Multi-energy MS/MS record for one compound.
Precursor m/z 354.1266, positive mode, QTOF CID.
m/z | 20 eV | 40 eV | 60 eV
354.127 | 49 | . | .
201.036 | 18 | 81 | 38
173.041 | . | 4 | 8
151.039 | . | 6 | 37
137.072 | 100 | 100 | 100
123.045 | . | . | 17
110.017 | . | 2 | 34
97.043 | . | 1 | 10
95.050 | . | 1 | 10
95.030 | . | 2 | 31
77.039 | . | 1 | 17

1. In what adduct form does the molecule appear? [M+H]+
2. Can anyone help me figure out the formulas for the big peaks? 201.036 C9H7F2O3+; 151.039 C8H7O3+; 123.045 C7H7O2+; 77.039 C6H5+
3. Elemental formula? C16H17F2N3O4
4. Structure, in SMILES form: COc1ccc(C(=O)NCc2cc3n(n2)CCCO3)cc1OC(F)F
